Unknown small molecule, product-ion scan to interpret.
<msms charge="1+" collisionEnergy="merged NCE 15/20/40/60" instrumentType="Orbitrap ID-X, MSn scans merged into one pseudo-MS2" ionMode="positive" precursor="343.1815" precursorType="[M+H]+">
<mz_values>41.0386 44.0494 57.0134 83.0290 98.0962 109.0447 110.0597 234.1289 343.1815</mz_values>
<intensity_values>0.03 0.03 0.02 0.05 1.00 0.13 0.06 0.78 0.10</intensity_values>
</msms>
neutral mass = 342.1744
precursor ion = C20H24FN2O2+
fragments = 234.1289 C14H17FNO+, 110.0597 C6H8NO+, 109.0447 C7H6F+, 98.0962 C6H12N+
formula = C20H23FN2O2
rdbe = 10
groups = amide, benzene ring, pyridine, piperidine, aryl fluoride
smiles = Cc1cccnc1OCC1CCN(C(=O)Cc2ccc(F)cc2)CC1
